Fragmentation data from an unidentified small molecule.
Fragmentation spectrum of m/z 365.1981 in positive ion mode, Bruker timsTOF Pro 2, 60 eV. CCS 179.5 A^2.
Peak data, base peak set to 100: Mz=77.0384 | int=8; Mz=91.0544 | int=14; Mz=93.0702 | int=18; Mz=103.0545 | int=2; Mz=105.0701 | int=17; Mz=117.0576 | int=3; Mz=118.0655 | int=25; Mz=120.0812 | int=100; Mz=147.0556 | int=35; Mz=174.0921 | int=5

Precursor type [M+H]+; M(neutral) = 365.1981 - 1.0073 = 364.1908 Da.
Entry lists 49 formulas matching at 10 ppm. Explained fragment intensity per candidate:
C18H25FN4O3 -0.7 ppm, 100%
C19H29N2O3P -2.1 ppm, 100%
C21H24N4O2 +2.5 ppm, 100%
Equal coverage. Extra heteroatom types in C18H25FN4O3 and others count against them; C21H24N4O2 stands (+2.5 ppm, RDBE 12).
How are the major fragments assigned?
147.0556 C8H7N2O+, loss of C13H18N2O
120.0812 C8H10N+, loss of C13H15N3O2
118.0655 C8H8N+, loss of C13H17N3O2
105.0701 C8H9+, loss of C13H16N4O2
93.0702 C7H9+, loss of C14H16N4O2
91.0544 C7H7+, loss of C14H18N4O2; benzyl/tropylium
77.0384 C6H5+, loss of C15H20N4O2; phenyl
The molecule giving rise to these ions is C(CC(=O)NCc1ccccc1CN(C)C)n1cnc2ccccc2c1=O (C21H24N4O2).
